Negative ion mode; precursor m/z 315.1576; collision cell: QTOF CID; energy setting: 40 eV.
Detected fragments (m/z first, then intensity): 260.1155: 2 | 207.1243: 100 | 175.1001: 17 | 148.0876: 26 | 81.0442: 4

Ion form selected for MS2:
[M-H]-
State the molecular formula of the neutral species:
C15H20N6O2
Q: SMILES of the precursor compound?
COC1CC(c2nc(C3CC3)n[nH]2)N(C(=O)c2cn[nH]c2C)C1
